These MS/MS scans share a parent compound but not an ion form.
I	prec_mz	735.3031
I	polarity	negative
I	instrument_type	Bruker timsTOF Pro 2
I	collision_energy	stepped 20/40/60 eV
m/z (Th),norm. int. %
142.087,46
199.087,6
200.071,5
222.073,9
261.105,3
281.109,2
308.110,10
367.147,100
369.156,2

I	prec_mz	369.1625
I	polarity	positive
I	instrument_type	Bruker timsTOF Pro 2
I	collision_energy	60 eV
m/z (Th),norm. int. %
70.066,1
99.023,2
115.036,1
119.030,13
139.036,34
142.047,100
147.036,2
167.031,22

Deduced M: 368.1552 from 735.3031 as [2M-H]-, 368.1552 from 369.1625 as [M+H]+.
Formula: C18H22F2N2O4
Fragments: from the [2M-H]- precursor, 367.147 C18H21F2N2O4-, 142.087 C7H12NO2-
Smiles: CC(=O)NC(CC(=O)N(CC(C)C(=O)O)C1CC1)c1c(F)cccc1F
